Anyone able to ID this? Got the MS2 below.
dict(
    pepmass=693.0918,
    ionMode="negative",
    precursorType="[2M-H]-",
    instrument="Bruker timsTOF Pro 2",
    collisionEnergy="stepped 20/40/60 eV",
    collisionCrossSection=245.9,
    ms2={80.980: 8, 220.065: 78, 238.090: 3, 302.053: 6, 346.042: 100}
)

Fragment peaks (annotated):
346.042 C13H16NO6S2-; 220.065 C8H14NO4S-; 80.980 C4HS-
What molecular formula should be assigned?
C13H17NO6S2
Proposed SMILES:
C1N(S(=O)(=O)c2cc(C(=O)O)cs2)CCOC12CCOCC2
